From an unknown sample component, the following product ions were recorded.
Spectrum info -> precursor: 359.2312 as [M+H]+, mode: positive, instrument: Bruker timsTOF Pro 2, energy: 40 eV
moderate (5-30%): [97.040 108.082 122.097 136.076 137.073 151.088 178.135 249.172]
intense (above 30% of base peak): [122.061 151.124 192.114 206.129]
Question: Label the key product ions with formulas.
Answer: 206.129 C11H16N3O+, 192.114 C10H14N3O+, 122.061 C7H8NO+
Question: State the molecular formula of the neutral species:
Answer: C17H26N8O
Question: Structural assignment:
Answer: CCc1noc(C23CCN(C)CC2CN(Cc2nnnn2C2CC2)C3)n1
